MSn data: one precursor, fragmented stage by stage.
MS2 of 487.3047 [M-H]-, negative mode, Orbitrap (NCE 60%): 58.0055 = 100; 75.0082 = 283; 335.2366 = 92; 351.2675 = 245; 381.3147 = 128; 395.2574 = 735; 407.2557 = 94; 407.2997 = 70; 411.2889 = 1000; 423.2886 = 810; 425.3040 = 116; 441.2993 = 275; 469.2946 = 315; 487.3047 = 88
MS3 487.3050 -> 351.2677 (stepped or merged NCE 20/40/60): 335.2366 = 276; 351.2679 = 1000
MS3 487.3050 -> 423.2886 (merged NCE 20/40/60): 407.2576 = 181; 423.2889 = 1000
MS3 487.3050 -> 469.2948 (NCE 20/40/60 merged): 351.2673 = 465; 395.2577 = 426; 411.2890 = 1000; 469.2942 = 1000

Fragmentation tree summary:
C29H43O6- -(C4H8O5)-> C25H35O-
C29H43O6- -(CH4O3)-> C28H39O3-
C29H43O6- -(H2O)-> C29H41O5-
What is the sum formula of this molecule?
C29H44O6
Compound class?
Lipids and lipid-like molecules > Steroids and steroid derivatives > Hydroxysteroids
Natural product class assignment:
Terpenoids / Triterpenoids
Write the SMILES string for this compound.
CC1(C)CCC2(C(=O)O)CCC3=C(CCC4C3(C)CCC3C4(C)CC(O)C(O)C3(C)C(=O)O)C2C1
Best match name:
Polygalic acid
